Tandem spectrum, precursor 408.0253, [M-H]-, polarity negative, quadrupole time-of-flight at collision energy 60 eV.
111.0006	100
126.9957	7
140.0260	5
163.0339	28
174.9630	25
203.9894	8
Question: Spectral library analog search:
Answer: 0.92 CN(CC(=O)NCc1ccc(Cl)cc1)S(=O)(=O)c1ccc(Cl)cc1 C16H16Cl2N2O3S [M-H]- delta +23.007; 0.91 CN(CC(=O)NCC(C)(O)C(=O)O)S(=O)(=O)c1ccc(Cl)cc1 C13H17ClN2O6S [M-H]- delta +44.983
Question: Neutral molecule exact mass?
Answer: 409.0322
Question: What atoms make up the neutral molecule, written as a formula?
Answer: C17H16ClN3O3S2
Question: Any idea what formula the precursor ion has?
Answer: C17H15ClN3O3S2-
Question: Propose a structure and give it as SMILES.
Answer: O=S(=O)(c1ccc(Cl)cc1)N(C)CC(=O)Nc1nc2c(C)cccc2s1
